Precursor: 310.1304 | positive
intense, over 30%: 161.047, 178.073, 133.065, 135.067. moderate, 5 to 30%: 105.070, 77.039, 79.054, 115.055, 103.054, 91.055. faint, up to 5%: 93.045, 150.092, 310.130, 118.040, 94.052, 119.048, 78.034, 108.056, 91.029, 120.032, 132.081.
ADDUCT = [M+H]+
FORMULA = C16H15N5O2
PRECURSOR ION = C16H16N5O2+
FRAGMENTS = 178.073 C7H8N5O+, 161.047 C7H5N4O+, 135.067 C6H7N4+, 133.065 C9H9O+, 115.055 C9H7+, 105.070 C8H9+, 79.054 C6H7+, 77.039 C6H5+
GROUPS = alcohol, urea, benzene ring, pyridine
NAME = 3-[(1S,2R)-2-hydroxy-2,3-dihydro-1H-inden-1-yl]-1-{[1,2,4]triazolo[1,5-a]pyridin-2-yl}urea
SMILES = O=C(Nc1nc2ccccn2n1)NC1c2ccccc2CC1O
INSTRUMENT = Bruker timsTOF Pro 2
COLLISION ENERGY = stepped 20/40/60 eV
CCS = 172.9
